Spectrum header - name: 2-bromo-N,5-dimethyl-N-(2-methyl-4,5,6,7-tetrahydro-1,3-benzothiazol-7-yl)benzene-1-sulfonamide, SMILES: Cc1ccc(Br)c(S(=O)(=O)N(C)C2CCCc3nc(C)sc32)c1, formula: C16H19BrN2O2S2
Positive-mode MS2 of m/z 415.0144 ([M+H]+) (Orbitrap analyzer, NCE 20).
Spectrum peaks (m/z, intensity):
415.0144 999 C16H20BrN2O2S2+
182.0874 209 C9H14N2S+
181.0795 36 C9H13N2S+
152.0528 31 C8H10NS+
167.0639 31 C8H11N2S+
154.0559 28 C7H10N2S+
153.0607 28 C8H11NS+
